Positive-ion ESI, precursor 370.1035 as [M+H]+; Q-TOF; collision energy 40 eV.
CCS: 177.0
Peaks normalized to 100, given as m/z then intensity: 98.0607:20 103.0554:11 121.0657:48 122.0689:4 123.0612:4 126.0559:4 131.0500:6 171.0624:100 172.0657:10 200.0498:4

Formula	C16H17F2N3O3S
Smiles	CC(Sc1nnc(CN2CCCC2=O)o1)c1ccc(OC(F)F)cc1
Name	1-{[5-({1-[4-(difluoromethoxy)phenyl]ethyl}sulfanyl)-1,3,4-oxadiazol-2-yl]methyl}pyrrolidin-2-one
